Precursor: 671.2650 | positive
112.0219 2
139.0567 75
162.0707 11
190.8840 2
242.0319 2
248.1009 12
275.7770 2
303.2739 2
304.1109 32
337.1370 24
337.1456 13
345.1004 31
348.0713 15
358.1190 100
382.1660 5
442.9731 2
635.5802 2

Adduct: [2M+H]+
Formula: C16H18FN3O4
Smiles: C(C)(=O)N1CC(OCc2nc(C(OC)c3ccc(F)cc3)no2)C1
Instrument: Bruker timsTOF Pro 2
Collision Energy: 20/40/60 eV combined
Ccs: 238.6
